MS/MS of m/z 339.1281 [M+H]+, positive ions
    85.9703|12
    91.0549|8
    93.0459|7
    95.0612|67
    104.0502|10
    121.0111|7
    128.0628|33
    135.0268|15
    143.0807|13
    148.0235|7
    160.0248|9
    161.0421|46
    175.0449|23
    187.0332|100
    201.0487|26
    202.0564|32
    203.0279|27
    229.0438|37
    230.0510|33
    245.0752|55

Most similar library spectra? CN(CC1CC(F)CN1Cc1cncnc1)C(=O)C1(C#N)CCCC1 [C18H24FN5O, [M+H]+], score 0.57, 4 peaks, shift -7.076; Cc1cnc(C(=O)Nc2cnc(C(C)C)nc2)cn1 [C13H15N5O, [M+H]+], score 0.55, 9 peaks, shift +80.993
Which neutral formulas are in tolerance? C18H18N4OS (+2.0 ppm), C10H22F4N4S2 (-4.1 ppm), C9H17F2N8O2P (+8.3 ppm), C12H23ClN4O3S (+8.5 ppm); 69 CHNOPSFCl formulas within 10 ppm
Composition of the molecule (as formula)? C18H18N4OS
Candidate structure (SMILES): n1c(NC(=O)c2ccnnc2C)sc(C(C)C)c1-c1ccccc1
MS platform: Bruker timsTOF Pro 2
Energy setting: 60 eV
Collision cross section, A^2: 188.7
